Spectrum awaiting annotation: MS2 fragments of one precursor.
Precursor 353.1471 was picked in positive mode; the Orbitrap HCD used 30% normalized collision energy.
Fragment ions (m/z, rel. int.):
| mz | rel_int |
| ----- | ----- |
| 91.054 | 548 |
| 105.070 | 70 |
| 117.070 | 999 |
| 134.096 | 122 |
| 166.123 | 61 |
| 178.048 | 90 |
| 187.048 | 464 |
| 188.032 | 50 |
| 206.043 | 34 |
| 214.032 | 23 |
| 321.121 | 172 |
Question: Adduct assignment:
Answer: [M+H]+
Question: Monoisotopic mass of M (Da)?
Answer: 352.1399
Question: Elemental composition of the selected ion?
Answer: C18H20F3N2O2+
Question: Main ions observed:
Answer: 187.048 C8H6F3N2+, 117.070 C9H9+, 91.054 C7H7+
Question: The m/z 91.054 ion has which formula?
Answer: C7H7+
Question: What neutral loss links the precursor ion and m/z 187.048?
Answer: C10H14O2
Question: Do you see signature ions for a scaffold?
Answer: 91.054 = benzyl/tropylium
Question: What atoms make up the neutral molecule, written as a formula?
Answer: C18H19F3N2O2
Question: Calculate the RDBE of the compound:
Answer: 9
Question: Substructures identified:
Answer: amide; methoxy; benzene ring; pyridine; trifluoromethyl
Question: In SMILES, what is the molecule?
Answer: COCC(Cc1ccccc1)NC(=O)Cc1cccc(C(F)(F)F)n1
